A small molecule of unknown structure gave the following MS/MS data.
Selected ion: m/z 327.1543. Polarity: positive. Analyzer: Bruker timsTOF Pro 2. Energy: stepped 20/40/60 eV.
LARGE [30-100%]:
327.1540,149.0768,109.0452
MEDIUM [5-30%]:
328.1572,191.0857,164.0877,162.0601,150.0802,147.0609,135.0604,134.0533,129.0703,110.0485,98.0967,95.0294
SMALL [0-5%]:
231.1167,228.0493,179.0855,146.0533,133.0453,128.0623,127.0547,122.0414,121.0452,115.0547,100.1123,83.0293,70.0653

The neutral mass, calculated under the [M+H]+ assumption, is 327.1543 - 1.0073 = 326.1470 Da.
Neutral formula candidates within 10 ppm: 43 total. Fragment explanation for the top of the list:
C16H23FN2O2S +1.8 ppm, 92%
C9H20F2N8OS +6.6 ppm, 91%
C16H20F2N2O3 +8.7 ppm, 92%
The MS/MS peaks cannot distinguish C16H23FN2O2S from C16H20F2N2O3. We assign C16H23FN2O2S (+1.8 ppm error, RDBE 6).
Proposed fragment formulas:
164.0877 C10H11FN+, loss of C6H13NO2S
162.0601 C6H12NO2S+, loss of C10H12FN
149.0768 C10H10F+, loss of C6H14N2O2S
147.0609 C10H8F+, loss of C6H16N2O2S
135.0604 C9H8F+, loss of C7H16N2O2S
134.0533 C9H7F+, loss of C7H17N2O2S
129.0703 C10H9+, loss of C6H15FN2O2S
109.0452 C7H6F+, loss of C9H18N2O2S; fluorobenzyl
98.0967 C6H12N+, loss of C10H12FNO2S
Result: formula C16H23FN2O2S, SMILES O=S(=O)(N1CCCCCC1)N1CCCC1c1ccc(F)cc1
